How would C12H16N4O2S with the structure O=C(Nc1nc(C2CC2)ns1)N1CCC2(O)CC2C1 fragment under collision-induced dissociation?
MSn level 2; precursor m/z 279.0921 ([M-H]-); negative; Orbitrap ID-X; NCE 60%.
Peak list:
large at m/z 41.0141 [CHN2-], 180.0773, 151.0078 [C5H3N4S-].
medium at m/z 41.9981 [CNO-], 140.0280 [C5H6N3S-], 149.9998 [C5H2N4S-], 119.0361, 94.0656 [C6H8N-].
